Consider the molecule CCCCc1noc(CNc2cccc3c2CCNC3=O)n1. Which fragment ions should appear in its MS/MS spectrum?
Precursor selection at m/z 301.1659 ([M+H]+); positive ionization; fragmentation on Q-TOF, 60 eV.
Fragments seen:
104.050 16 "C7H6N+", 117.057 44 "C8H7N+", 130.066 22 "C9H8N+"
131.061 28 "C8H7N2+", 132.069 37 "C8H8N2+", 132.082 15 "C9H10N+"
144.045 26 "C9H6NO+", 160.064 100 "C9H8N2O+"
CCS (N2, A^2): 178.4
